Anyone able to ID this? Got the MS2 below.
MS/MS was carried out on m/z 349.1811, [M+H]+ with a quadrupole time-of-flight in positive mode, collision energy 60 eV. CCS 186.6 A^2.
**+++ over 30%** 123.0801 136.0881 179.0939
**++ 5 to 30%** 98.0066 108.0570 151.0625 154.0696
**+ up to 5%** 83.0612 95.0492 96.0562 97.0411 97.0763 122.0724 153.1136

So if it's [M+H]+, the molecule itself is 349.1811 - 1.0073 = 348.1738 Da.
48 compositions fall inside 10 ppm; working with C16H24N6OS (+1.7 ppm; RDBE 8).
Product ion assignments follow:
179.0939 C8H11N4O+, loss of C8H14N2S
154.0696 C8H12NS+, loss of C8H13N5O
136.0881 C7H10N3+, loss of C9H15N3OS
108.0570 C5H6N3+, loss of C11H19N3OS
98.0066 C4H4NS+, loss of C12H21N5O
Substructure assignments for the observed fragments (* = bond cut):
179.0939 *C(=O)NCCc1nnc2n1CCC2
154.0696 *Cc1csc(C(C)(C)C)n1
136.0881 *CCc1nnc2n1CCC2
108.0570 *c1nnc2n1CCC2
Confirmed: CC(C)(C)c1nc(CNC(=O)NCCc2nnc3n2CCC3)cs1 (C16H24N6OS).
